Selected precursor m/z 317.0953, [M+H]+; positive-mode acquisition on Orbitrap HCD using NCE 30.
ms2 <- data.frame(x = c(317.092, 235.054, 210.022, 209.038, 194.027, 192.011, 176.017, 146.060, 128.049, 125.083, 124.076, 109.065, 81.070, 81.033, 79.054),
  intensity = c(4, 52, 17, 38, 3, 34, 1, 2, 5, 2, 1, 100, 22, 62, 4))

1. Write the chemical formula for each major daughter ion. 235.054 C11H11N2O2S+, 209.038 C9H9N2O2S+, 192.011 C9H6NO2S+, 128.049 C9H6N+, 109.065 C7H9O+, 81.070 C6H9+, 81.033 C5H5O+, 79.054 C6H7+
2. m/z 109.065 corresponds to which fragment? C7H9O+
3. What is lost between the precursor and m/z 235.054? C5H6O
4. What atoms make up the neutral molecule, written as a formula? C16H16N2O3S
5. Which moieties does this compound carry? sulfonamide, benzene ring, pyridine, furan
6. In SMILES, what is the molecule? CC(Cc1ccoc1)NS(=O)(=O)c1cccc2cccnc12
